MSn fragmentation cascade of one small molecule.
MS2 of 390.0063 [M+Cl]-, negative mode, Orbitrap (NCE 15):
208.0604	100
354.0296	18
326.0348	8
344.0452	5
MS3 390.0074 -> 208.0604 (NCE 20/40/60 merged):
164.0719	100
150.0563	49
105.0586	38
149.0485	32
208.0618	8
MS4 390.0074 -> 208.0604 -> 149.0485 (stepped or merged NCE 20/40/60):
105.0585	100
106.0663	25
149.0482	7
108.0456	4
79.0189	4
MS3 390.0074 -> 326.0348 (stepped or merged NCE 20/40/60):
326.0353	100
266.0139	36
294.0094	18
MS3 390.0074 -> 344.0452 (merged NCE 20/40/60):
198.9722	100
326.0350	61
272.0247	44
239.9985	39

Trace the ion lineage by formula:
C16H15Cl3NO4- -(C6H5Cl3)-> C10H10NO4- -(C2H3O2)-> C8H7NO2-
C16H15Cl3NO4- -(CHClO)-> C15H14Cl2NO3-
Which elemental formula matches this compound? C16H15Cl2NO4. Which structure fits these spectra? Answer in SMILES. COC(=O)C1=C(C)NC(C)=C(C(=O)O)C1c1cccc(Cl)c1Cl.
